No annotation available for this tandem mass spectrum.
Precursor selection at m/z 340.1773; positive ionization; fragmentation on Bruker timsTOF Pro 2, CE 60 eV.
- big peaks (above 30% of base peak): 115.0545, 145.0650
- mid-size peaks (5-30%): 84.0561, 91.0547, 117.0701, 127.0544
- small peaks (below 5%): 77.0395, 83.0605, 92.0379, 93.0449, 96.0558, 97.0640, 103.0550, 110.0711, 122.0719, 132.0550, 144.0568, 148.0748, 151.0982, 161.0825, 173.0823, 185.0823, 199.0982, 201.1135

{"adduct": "[M+H]+", "formula": "C18H21N5O2", "groups": "amide; tertiary amine; benzene ring; furan", "smiles": "Cc1c(CNC(=O)C2Cn3c(C)nnc3CN2C)oc2ccccc12"}
